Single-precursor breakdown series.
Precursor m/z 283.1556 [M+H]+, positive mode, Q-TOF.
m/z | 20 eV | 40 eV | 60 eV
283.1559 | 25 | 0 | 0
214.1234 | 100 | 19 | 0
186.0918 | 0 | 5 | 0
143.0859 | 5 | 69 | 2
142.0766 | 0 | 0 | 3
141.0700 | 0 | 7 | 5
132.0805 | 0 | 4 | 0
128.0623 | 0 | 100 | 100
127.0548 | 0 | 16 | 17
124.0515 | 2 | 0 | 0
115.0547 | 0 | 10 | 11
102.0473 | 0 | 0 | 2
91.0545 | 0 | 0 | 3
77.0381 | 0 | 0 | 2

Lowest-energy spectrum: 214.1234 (C14H16NO+) on top. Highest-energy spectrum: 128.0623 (C10H8+) on top.
- Write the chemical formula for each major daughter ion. 214.1234 C14H16NO+, 143.0859 C11H11+, 128.0623 C10H8+, 127.0548 C10H7+, 115.0547 C9H7+
- Suggest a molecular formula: C16H18N4O
- Library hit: 1-{2',3'-dihydro-1'H-spiro[cyclopropane-1,4'-isoquinolin]-2'-yl}-3-(1H-1,2,4-triazol-1-yl)propan-1-one
- Which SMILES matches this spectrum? O=C(CCn1cncn1)N1Cc2ccccc2C2(CC2)C1
